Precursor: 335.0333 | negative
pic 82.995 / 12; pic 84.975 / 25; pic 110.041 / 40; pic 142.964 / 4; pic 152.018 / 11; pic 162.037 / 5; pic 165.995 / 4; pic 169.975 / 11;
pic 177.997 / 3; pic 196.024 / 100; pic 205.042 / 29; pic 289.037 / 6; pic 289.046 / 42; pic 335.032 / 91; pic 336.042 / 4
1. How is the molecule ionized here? [M-H]-
2. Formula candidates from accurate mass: C15H13FN2O2S2 (+1.0 ppm), C10H14ClF4N2O2P (-3.5 ppm), C12H11F3N2O4S (+4.2 ppm), C11H14F5O2PS (+10.0 ppm); 123 CHNOPSFCl formulas within 10 ppm
3. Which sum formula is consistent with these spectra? C15H13FN2O2S2
4. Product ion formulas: 289.046 C14H10FN2O2S-; 205.042 C10H6FN2O2-; 196.024 C9H7FNOS-; 110.041 C6H5FN-; 84.975 C3HOS-
5. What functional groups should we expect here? amide, thioether, benzene ring, thiophene, aryl fluoride
6. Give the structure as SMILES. O=C(Nc1cccc(F)c1)C1CSCN1C(=O)c1cccs1
7. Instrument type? Bruker timsTOF Pro 2
8. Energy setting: stepped 20/40/60 eV
9. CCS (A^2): 181.3
